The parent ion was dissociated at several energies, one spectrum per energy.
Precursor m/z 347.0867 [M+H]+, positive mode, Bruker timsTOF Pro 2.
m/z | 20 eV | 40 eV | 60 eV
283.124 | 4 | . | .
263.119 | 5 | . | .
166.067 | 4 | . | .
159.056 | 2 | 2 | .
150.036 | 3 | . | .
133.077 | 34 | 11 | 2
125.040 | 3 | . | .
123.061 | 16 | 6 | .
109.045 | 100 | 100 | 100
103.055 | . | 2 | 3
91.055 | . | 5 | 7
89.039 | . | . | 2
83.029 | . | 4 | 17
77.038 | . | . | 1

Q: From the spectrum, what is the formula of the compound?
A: C17H15FN2O3S
Q: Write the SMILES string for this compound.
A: Cc1cccc(-c2noc(CS(=O)(=O)Cc3ccc(F)cc3)n2)c1
